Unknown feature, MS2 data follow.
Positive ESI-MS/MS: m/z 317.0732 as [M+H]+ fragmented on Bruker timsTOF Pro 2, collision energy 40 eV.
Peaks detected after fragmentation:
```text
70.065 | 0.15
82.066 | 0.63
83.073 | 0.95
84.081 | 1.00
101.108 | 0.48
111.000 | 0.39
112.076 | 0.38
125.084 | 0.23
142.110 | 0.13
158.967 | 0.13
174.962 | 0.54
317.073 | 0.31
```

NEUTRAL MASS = 316.0648
PRECURSOR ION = C13H18ClN2O3S+
FRAGMENTS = 174.962 C6H4ClO2S+, 125.084 C7H11NO+, 112.076 C6H10NO+, 111.000 C6H4Cl+, 101.108 C5H13N2+, 84.081 C5H10N+, 83.073 C5H9N+, 82.066 C5H8N+
DIAGNOSTIC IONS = 70.065 = pyrrolinium (proline/pyrrolidine immonium)
FORMULA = C13H17ClN2O3S
GROUPS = amide; primary amine; benzene ring; pyrrolidine; aryl chloride
SMILES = NCC1CCN(C(=O)CS(=O)(=O)c2ccc(Cl)cc2)C1
